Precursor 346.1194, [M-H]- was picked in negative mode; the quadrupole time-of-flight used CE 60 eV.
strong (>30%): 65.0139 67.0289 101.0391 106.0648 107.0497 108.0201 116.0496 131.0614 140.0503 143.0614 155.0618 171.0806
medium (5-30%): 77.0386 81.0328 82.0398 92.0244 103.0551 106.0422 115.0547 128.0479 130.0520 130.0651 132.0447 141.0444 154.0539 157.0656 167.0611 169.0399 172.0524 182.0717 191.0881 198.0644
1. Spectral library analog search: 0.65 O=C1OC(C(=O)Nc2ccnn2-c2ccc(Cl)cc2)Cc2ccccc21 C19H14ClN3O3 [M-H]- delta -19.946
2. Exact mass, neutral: 347.1270
3. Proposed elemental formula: C20H17N3O3
4. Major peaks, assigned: 140.0503 C10H6N-, 108.0201 C4H2N3O-, 65.0139 C3HN2-
5. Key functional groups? lactone; amide; benzene ring; pyrazole
6. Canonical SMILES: Cc1ccccc1-n1nccc1NC(=O)C1Cc2ccccc2C(=O)O1
